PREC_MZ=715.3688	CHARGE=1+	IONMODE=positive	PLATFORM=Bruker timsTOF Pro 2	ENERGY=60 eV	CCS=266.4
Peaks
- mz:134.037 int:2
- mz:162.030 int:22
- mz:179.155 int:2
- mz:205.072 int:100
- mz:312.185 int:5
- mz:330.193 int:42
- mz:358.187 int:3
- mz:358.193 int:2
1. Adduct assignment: [2M+H]+
2. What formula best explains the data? C18H23N5O3
3. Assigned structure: [nH]1c(=O)[nH]c2nc(C(=O)N3CCNC(=O)C3CC3CCCCC3)ccc12
